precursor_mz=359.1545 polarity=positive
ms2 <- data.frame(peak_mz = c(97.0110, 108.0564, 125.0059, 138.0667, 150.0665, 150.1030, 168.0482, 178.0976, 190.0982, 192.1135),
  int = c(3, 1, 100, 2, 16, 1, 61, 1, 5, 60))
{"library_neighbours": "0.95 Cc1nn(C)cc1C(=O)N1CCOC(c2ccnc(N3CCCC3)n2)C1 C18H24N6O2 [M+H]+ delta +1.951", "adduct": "[M+H]+", "formula": "C18H22N4O2S", "precursor_ion": "C18H23N4O2S+", "fragments": "192.1135 C10H14N3O+, 190.0982 C10H12N3O+, 168.0482 C8H10NOS+, 150.0665 C7H8N3O+, 125.0059 C6H5OS+", "groups": "amide; morpholine; pyrrolidine; thiophene; pyrimidine", "smiles": "Cc1ccsc1C(=O)N1CCOC(c2ccnc(N3CCCC3)n2)C1", "instrument": "Bruker timsTOF Pro 2", "collision_energy": "40 eV", "ccs": "183.5"}
